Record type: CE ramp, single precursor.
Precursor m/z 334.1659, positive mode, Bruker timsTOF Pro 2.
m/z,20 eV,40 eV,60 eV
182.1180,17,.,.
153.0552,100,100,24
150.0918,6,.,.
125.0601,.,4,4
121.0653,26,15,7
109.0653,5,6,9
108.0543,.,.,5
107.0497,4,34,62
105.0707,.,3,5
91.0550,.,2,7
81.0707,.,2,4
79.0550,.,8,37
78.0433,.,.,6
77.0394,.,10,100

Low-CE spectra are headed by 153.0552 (C8H9O3+); high-CE spectra are headed by 77.0394 (C6H5+).
adduct	[M+H]+
fragments	182.1180 C10H16NO2+; 153.0552 C8H9O3+; 121.0653 C8H9O+; 107.0497 C7H7O+; 79.0550 C6H7+; 77.0394 C6H5+
formula	C18H23NO5
smiles	COCc1ccc(C2CCCN2C(C)c2cc(C)c(C(=O)O)o2)o1
